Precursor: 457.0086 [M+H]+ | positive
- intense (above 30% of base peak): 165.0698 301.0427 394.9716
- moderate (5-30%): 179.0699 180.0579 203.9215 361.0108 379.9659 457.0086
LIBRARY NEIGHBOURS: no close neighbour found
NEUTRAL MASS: 456.0000
FORMULA: C17H15BrClFN4O3
GROUPS: amide; alcohol; aniline nitrogen; benzene ring; imidazole; aryl fluoride; aryl chloride
SMILES: Cn1cnc2c(F)c(Nc3ccc(Br)cc3Cl)c(C(=O)NOCCO)cc21
NAME: Selumetinib
INSTRUMENT: Orbitrap ID-X
COLLISION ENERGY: NCE 30%
